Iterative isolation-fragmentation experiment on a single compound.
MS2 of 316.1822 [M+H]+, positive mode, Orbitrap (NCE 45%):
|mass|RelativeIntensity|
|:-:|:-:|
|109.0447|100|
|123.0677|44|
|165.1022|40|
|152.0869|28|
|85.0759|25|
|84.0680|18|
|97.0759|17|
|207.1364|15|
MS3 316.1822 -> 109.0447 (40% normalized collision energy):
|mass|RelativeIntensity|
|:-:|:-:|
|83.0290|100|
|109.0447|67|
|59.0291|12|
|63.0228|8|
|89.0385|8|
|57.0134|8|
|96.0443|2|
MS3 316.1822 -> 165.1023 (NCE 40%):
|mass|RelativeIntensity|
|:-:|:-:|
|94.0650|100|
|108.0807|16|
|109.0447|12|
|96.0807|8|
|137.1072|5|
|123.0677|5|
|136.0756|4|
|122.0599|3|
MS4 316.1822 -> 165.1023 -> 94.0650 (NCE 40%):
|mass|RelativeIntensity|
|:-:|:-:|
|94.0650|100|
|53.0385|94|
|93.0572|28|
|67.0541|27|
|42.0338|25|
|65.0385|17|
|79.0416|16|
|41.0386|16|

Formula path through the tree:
C18H23FN3O+ -(C11H17N3O)-> C7H6F+
C18H23FN3O+ -(C9H10FN)-> C9H13N2O+ -(C3H5NO)-> C6H8N+
FORMULA: C18H22FN3O
SMILES: Cn1ccc(CN2CCN(Cc3cccc(F)c3)CC2)cc1=O
